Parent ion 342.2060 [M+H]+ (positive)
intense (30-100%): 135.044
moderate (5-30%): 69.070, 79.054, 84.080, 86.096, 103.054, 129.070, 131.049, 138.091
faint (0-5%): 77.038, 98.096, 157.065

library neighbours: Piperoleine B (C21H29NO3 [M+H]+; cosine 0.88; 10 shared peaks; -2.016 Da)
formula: C21H27NO3
precursor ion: C21H28NO3+
class: Organoheterocyclic compounds > Benzodioxoles
smiles: O=C(C=CCCCCC=Cc1ccc2c(c1)OCO2)N1CCCCC1
name: Pipernonaline
main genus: Piper
instrument: Orbitrap ID-X
collision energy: NCE 60
